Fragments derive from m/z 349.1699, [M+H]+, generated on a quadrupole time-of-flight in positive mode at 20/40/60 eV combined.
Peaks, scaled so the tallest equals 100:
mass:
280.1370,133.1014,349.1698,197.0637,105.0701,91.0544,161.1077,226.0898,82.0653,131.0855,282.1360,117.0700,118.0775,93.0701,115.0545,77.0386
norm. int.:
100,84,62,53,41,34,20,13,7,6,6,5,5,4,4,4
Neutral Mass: 348.1620
Precursor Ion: C17H25N4O2S+
Fragments: 280.1370 C15H22NO2S+, 226.0898 C11H16NO2S+, 197.0637 C10H13O2S+, 133.1014 C10H13+, 82.0653 C5H8N+
Diagnostic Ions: 77.0386 = phenyl
Formula: C17H24N4O2S
Rdbe: 8
Smiles: CC(C)(C)c1ccc(S(=O)(=O)N2CCCC(n3cncn3)C2)cc1
